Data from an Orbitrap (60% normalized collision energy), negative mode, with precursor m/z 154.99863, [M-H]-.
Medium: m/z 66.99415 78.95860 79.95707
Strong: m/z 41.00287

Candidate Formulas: C6H4O5 (+0.2 ppm), C4H6F2O2S (+1.6 ppm)
Formula: C6H4O5
Class: Furoic acid and derivatives
Name: 2,5-Furandicarboxylic acid
Smiles: O=C(O)c1ccc(C(=O)O)o1
